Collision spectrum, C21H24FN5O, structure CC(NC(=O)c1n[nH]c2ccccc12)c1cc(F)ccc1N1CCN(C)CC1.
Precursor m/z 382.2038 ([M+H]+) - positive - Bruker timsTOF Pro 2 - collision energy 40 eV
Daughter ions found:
strong (>30%): 221.1450 [C13H18FN2+] 206.1215 [C12H15FN2+] 178.1030 [C11H13FN+] 145.0399 [C8H5N2O+]
medium (5-30%): 192.1061 [C11H13FN2+] 163.0792 [C10H10FN+] 162.0717 [C10H9FN+] 150.0716 [C9H9FN+] 149.0638 [C9H8FN+] 148.0561 [C9H7FN+] 136.0559 [C8H7FN+] 70.0656 [C4H8N+]
weak (<5%): 195.1296 [C11H16FN2+] 158.0967 [C11H12N+]
